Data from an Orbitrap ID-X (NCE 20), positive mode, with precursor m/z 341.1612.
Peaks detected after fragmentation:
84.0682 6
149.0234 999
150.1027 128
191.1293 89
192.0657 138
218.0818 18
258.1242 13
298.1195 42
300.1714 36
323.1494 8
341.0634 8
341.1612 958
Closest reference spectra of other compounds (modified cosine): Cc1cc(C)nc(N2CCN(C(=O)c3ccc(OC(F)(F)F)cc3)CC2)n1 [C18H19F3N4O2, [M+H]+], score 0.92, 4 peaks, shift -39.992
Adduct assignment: [M+H]+
Theoretical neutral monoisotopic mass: 340.1535
Candidate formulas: C18H20N4O3 (+1.1 ppm), C12H26Cl2N6O (-1.7 ppm), C18H28O2S2 (+2.5 ppm), C13H21ClN8O (+3.6 ppm), C12H21N8O2P (+4.2 ppm); 24 CHNOPSFCl formulas within 5 ppm
Candidate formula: C18H20N4O3
Product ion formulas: 298.1195 C16H16N3O3+, 192.0657 C10H10NO3+, 191.1293 C10H15N4+, 150.1027 C8H12N3+, 149.0234 C8H5O3+
Give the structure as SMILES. Cc1cnc(CN2CCN(C(=O)c3ccc4c(c3)OCO4)CC2)nc1
